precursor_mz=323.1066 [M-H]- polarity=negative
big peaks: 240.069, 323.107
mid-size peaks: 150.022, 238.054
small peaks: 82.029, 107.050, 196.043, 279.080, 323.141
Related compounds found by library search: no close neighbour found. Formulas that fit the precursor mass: C18H16F4O (+0.5 ppm), C15H20N2O4S (-1.5 ppm), C15H23ClF2OS (+3.9 ppm), C14H18FN4O2P (-3.9 ppm), C15H18ClFN4O (-4.4 ppm); 28 CHNOPSFCl formulas within 5 ppm. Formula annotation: C15H20N2O4S. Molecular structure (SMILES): c1(C(=O)NC2CC2)cc(S(=O)(=O)N2CCOCC2)ccc1C. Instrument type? Orbitrap ID-X. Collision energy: NCE 20%.
